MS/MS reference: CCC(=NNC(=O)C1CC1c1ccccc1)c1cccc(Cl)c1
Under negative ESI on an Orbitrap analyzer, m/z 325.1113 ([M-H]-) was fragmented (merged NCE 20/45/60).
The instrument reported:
[41.998,287] (CNO-)
[117.070,86] (C9H9-)
[145.076,33] (C9H9N2-)
[151.031,24] (C9H8Cl-)
[160.076,179] (C10H10NO-)
[307.100,26] (C19H16ClN2-)
[325.110,1000] (C19H18ClN2O-)
